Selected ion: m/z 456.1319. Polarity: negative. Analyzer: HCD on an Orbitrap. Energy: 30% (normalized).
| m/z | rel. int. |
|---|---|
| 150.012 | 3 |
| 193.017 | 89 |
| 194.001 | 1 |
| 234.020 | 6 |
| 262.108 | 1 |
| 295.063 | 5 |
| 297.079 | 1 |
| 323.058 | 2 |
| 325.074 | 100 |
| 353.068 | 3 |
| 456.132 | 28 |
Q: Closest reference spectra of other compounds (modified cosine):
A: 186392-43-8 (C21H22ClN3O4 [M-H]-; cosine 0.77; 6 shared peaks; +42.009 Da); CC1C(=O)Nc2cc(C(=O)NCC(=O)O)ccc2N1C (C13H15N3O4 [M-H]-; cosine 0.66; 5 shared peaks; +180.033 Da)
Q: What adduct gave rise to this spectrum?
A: [M-H]-
Q: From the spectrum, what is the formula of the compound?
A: C23H24ClN3O5
Q: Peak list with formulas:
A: 353.068 C19H14ClN2O3-, 325.074 C18H14ClN2O2-, 295.063 C17H12ClN2O-, 193.017 C9H6ClN2O-
Q: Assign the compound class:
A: Indoles and derivatives / Indolecarboxylic acids and derivatives
Q: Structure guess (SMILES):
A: O=C(NC(Cc1ccccc1)C(O)C(=O)N1CC(O)C(O)C1)c1cc2cc(Cl)ccc2[nH]1
Q: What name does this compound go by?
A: Ingliforib
